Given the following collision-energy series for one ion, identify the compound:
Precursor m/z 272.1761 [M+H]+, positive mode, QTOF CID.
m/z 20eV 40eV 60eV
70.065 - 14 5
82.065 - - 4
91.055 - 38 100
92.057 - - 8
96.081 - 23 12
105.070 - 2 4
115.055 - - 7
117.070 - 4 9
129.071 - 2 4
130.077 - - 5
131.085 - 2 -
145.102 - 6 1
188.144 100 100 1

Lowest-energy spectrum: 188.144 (C13H18N+) on top. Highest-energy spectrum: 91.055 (C7H7+) on top.
{"fragments": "188.144 C13H18N+, 96.081 C6H10N+, 91.055 C7H7+, 70.065 C4H8N+", "formula": "C16H21N3O", "smiles": "Cc1nnc(CN2CCC(Cc3ccccc3)CC2)o1"}
